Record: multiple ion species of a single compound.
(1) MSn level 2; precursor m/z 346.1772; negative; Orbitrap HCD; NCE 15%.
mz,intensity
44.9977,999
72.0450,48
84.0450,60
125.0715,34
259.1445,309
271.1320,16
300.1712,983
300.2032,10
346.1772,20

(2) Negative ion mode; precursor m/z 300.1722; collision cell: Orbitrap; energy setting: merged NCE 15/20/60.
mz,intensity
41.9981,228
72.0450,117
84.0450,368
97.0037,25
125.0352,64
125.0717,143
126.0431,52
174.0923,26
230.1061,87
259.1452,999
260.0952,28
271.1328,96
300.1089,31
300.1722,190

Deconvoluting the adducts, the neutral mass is 301.1790 from 346.1772 as [M+HCOO]-, 301.1795 from 300.1722 as [M-H]-.
formula	C17H23N3O2
fragments	from the [M-H]- precursor, 271.1328 C15H17N3O2-; 125.0717 C6H9N2O-; 84.0450 C4H6NO-; 72.0450 C3H6NO-; 41.9981 CNO-
smiles	CCc1onc(C)c1NC(=O)NC(C)c1cc(C)cc(C)c1
